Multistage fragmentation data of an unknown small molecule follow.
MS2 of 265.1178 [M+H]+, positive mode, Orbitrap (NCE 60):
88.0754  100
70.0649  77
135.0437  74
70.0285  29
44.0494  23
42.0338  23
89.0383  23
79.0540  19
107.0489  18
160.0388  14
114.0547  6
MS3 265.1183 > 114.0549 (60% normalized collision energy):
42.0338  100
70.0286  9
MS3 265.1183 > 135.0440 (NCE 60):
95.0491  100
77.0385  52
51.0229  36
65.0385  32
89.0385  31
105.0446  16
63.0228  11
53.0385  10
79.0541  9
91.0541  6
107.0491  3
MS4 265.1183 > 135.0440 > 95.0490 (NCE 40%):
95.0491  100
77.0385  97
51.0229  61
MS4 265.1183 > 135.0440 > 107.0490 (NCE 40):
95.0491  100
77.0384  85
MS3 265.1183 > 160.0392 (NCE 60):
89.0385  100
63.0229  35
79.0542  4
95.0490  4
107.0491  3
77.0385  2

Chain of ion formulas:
C13H17N2O4+ -(C8H9NO2)-> C5H8NO2+
C13H17N2O4+ -(C5H10N2O2)-> C8H7O2+ -(C2O)-> C6H7O+
C13H17N2O4+ -(C5H10N2O2)-> C8H7O2+ -(CO)-> C7H7O+
C13H17N2O4+ -(C4H11NO2)-> C9H6NO2+
1. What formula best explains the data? C13H16N2O4
2. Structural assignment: O=C(O)c1cccc(CNC(=O)N2CCOCC2)c1
